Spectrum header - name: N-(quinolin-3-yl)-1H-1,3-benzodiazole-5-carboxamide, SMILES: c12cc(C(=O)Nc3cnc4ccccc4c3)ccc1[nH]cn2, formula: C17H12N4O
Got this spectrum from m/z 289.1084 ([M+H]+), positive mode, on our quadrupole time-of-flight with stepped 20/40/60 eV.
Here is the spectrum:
Intense (above 30% of base peak): [117.046 [C7H5N2+], 145.040 [C8H5N2O+], 289.109 [C17H13N4O+]]
Moderate (5-30%): [90.034, 145.077 [C9H9N2+], 171.056 [C10H7N2O+]]
Faint (below 5%): [91.055, 116.050, 128.050 [C9H6N+]]
CCS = 171.4
